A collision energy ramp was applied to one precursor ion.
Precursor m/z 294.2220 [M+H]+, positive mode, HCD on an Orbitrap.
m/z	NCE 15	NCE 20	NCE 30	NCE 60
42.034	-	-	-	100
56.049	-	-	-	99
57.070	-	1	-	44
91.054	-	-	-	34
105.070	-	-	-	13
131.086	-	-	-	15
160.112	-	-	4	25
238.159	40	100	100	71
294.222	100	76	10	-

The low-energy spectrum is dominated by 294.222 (C21H28N+), the high-energy spectrum by 42.034 (C2H4N+).
FORMULA: C21H27N
CLASS: Benzenoids > Benzene and substituted derivatives > Diphenylmethanes
SMILES: C1CC(c2ccccc2)(c2ccccc2)CCN1C(C)(C)C
NAME: Budipine
